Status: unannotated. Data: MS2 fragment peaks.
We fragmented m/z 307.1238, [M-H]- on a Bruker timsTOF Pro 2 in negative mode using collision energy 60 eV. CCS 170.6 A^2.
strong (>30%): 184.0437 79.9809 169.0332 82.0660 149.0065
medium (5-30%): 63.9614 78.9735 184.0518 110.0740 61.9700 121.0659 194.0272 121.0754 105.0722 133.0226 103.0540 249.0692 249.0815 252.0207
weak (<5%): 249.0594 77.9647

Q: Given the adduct [M-H]-, what is the neutral mass? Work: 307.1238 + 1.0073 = 308.1311 Da.
Against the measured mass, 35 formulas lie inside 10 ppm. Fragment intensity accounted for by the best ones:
C14H20N4O2S +1.2 ppm, 88%
C11H21FN4O3S -2.5 ppm, 72%
C12H25N2O3PS -4.1 ppm, 73%
C13H25ClN2O2S -4.7 ppm, 72%
C11H24N4O2S2 -9.7 ppm, 72%
best_formula=C14H20N4O2S ppm_error=+1.2 rdbe=7
Given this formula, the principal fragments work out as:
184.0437 C8H10NO2S-, loss of C6H9N3
169.0332 C8H9O2S-, loss of C6H10N4
149.0065 C8H5OS-, loss of C6H14N4O
79.9809 H2NO2S-, loss of C14H17N3
63.9614 O2S-, loss of C14H19N4
Bond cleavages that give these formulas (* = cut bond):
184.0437 *NS(=O)(=O)c1ccccc1CC
169.0332 *S(=O)(=O)c1ccccc1CC
79.9809 *NS(*)(=O)=O
Conclusion: 2-ethyl-N-[(1-ethyl-4-methyl-1H-1,2,3-triazol-5-yl)methyl]benzene-1-sulfonamide, C14H20N4O2S, CCc1ccccc1S(=O)(=O)NCc1c(C)nnn1CC.
